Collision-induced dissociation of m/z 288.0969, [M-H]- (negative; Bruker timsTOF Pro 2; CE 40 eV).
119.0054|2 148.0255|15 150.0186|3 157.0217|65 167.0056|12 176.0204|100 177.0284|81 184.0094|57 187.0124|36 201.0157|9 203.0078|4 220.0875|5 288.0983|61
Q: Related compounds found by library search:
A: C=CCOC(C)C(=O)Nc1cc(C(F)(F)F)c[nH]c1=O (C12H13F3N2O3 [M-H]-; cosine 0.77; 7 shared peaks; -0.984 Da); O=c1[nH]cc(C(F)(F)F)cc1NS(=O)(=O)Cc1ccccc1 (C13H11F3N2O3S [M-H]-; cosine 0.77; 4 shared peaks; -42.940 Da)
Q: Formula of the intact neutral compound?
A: C12H14F3N3O2
Q: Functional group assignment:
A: amide; primary amine; pyridine; trifluoromethyl
Q: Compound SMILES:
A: NC1(C(=O)Nc2cc(C(F)(F)F)c[nH]c2=O)CCCC1
